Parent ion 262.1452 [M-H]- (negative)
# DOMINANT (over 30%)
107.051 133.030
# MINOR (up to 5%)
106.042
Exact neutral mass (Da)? 263.1521. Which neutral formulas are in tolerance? C15H21NO3 (+1.3 ppm), C13H23F2NS (+2.1 ppm), C12H22FNO4 (-3.1 ppm), C9H22N5O2P (+5.2 ppm), C8H18FN7O2 (+7.1 ppm); 8 CHNOPSFCl formulas within 10 ppm. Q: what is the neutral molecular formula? C15H21NO3. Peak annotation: 133.030 C8H5O2-; 107.051 C7H7O-; 106.042 C7H6O-. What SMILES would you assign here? O=C(Cc1ccccc1O)NCC1(O)CCCCC1. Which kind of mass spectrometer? Bruker timsTOF Pro 2. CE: 40 eV. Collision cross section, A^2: 159.0.
